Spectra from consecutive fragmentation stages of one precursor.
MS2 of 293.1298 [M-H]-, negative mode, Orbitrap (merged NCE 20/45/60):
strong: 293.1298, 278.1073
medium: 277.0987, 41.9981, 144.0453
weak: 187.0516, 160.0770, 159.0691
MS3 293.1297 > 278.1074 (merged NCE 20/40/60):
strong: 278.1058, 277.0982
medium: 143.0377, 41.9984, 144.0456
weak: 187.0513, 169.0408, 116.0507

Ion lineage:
C18H17N2O2- -(CH3)-> C17H14N2O2-
- Deduce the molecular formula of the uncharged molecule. C18H18N2O2
- In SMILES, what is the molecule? CC1(C)C(=O)Nc2cc(C(=O)NCc3ccccc3)ccc21
